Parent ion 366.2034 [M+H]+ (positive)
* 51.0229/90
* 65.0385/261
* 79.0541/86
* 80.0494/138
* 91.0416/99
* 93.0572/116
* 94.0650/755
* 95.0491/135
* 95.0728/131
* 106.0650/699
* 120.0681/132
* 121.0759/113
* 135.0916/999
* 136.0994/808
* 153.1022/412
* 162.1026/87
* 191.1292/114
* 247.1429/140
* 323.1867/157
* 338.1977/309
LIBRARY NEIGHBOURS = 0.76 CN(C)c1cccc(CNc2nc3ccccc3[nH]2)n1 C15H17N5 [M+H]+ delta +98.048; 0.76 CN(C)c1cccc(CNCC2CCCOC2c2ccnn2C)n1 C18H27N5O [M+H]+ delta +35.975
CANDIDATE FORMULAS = C19H23N7O (-0.8 ppm), C16H32NO6P (-1.6 ppm), C14H23F4N7 (+2.8 ppm), C16H24FN7O2 (-3.9 ppm), C21H32ClNS (+4.7 ppm); 20 CHNOPSFCl formulas within 5 ppm
FORMULA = C19H23N7O
PRECURSOR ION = C19H24N7O+
FRAGMENTS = 136.0994 C8H12N2+; 135.0916 C8H11N2+; 121.0759 C7H9N2+; 120.0681 C7H8N2+; 106.0650 C7H8N+; 94.0650 C6H8N+; 93.0572 C6H7N+; 80.0494 C5H6N+
SMILES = N(C)(C)c1cccc(CNC(=O)C(Cc2ccccc2)n2nnnc2C)n1
INSTRUMENT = Orbitrap ID-X, MSn scans merged into one pseudo-MS2
COLLISION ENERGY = merged NCE 20/30/40/60
